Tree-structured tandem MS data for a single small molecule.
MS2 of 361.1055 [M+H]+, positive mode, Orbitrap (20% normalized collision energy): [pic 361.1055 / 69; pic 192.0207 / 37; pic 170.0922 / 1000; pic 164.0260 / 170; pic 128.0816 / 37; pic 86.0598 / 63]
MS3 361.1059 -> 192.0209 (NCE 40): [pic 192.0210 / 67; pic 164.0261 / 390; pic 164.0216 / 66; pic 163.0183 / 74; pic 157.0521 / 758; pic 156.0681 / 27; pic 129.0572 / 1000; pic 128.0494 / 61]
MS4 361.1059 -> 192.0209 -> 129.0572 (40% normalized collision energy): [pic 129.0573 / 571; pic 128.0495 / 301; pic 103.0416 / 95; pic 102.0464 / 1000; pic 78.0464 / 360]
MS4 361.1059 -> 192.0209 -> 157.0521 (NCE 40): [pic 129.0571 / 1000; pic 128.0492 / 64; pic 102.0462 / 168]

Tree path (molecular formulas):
C17H18ClN4O3+ -(C7H11N3O2)-> C10H7ClNO+ -(CClO)-> C9H7N+
C17H18ClN4O3+ -(C7H11N3O2)-> C10H7ClNO+ -(Cl)-> C10H7NO+
FORMULA	C17H17ClN4O3
SMILES	o1nc(C2CN(C(=O)Cc3c[nH]c4ccc(Cl)cc34)CCO2)nc1C
